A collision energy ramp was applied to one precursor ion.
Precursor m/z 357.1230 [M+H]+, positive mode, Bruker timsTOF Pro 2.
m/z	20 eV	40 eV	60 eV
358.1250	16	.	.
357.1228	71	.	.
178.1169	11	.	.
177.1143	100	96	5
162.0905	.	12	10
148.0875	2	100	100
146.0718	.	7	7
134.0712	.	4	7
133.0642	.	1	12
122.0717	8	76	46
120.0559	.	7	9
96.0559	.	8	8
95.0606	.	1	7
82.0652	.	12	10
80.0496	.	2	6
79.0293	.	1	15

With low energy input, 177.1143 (C9H13N4+) is the prominent product ion; with high energy input, 148.0875 (C8H10N3+) is.
What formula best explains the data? C17H17ClN6O
Structure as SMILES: O=c1[nH]c(CN2CCN(c3ncccn3)CC2)nc2cc(Cl)ccc12
Common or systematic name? 7-chloro-2-{[4-(pyrimidin-2-yl)piperazin-1-yl]methyl}-3,4-dihydroquinazolin-4-one
